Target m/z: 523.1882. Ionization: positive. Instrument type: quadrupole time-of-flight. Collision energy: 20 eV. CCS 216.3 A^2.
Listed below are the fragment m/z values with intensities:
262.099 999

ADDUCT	[2M+H]+
NEUTRAL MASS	261.0914
FORMULA	C13H12FN3O2
PRECURSOR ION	C26H25F2N6O4+
